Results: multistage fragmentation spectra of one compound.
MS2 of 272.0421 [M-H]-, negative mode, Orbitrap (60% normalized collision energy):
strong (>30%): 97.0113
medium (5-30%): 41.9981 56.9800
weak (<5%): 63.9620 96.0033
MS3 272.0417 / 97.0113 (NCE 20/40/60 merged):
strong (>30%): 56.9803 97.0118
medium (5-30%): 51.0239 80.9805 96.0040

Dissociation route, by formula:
C11H14NO3S2-, minus C6H9NO3S gives C5H5S-
{"formula": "C11H15NO3S2", "smiles": "c1cc(C(=O)NS(=O)(=O)C2(CC)CC2)sc1C"}
